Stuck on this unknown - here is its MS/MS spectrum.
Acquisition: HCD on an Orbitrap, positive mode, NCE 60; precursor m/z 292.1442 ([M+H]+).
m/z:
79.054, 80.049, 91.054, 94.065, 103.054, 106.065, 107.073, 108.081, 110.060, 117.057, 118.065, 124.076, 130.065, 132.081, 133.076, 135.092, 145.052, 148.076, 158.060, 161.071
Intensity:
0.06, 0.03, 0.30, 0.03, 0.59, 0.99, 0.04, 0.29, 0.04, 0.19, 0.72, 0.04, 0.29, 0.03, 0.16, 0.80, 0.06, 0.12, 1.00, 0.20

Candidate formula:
C18H17N3O
Output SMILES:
Cc1cccc2cc(C(=O)N3CCc4ncccc4C3)[nH]c12
